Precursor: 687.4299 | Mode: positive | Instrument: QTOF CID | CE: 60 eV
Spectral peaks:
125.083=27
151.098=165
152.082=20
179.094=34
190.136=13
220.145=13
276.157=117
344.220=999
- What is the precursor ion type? [2M+H]+
- Formula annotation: C17H25N7O
- Formula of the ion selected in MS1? C34H51N14O2+
- Label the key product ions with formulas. 344.220 C17H26N7O+; 276.157 C12H18N7O+; 179.094 C8H11N4O+; 151.098 C7H11N4+
- Groups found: amide, tertiary amine, pyrazole
- Structure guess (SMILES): Cc1c(NC(=O)C2Cn3c(C)nnc3CN2C)cnn1C1CCCC1
